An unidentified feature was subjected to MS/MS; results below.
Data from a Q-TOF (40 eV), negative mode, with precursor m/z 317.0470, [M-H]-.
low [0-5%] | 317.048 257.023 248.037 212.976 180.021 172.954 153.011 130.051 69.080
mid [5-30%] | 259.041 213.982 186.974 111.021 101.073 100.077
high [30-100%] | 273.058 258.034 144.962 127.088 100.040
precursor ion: C13H15Cl2N2O3-
neutral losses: CO2 (carbon dioxide) to 273.058
formula: C13H16Cl2N2O3
groups: carboxylic acid; amide; tertiary amine; benzene ring; aryl chloride
smiles: CC(NC(=O)CN(C)CC(=O)O)c1ccc(Cl)c(Cl)c1
